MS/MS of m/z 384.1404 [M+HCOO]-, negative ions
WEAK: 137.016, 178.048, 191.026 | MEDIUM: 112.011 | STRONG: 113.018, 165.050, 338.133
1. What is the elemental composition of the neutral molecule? C19H21N3OS
2. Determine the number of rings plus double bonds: 11
3. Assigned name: 3-{6-methylimidazo[2,1-b][1,3]thiazol-3-yl}-N-[2-(2-methylphenyl)cyclopropyl]propanamide
4. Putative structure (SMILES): Cc1cn2c(CCC(=O)NC3CC3c3ccccc3C)csc2n1
5. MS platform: Bruker timsTOF Pro 2
6. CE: 20/40/60 eV combined
7. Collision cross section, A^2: 197.6
